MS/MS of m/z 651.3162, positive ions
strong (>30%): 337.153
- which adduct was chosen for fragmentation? [2M+Na]+
- From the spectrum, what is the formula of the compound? C18H22N2O3
- Assign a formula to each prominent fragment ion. 337.153 C18H22N2NaO3+
- Instrument: Bruker timsTOF Pro 2
- Energy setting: 60 eV
- CCS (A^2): 240.0
